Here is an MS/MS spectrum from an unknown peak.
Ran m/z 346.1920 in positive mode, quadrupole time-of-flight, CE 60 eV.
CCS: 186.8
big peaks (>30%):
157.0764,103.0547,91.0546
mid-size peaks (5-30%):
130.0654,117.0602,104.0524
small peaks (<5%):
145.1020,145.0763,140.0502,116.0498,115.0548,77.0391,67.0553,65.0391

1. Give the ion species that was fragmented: [M+H]+
2. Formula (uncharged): C22H23N3O
3. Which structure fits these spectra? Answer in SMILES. O=C(NCc1ncc(-c2ccccc2)[nH]1)C1CCCC1c1ccccc1
4. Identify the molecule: 2-phenyl-N-[(5-phenyl-1H-imidazol-2-yl)methyl]cyclopentane-1-carboxamide
